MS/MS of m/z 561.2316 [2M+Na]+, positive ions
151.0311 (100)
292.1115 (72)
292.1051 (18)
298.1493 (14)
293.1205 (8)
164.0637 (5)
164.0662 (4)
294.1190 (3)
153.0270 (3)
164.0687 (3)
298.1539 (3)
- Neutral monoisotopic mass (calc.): 269.1198
- Formula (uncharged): C12H19N3O2S
- Calc. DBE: 5
- Proposed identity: 3-(4-ethyl-1,3-thiazol-2-yl)-1-[1-(oxolan-2-yl)ethyl]urea
- Structure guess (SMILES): CCc1csc(NC(=O)NC(C)C2CCCO2)n1
- Instrument: Bruker timsTOF Pro 2
- Energy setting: 40 eV
- CCS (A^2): 243.1
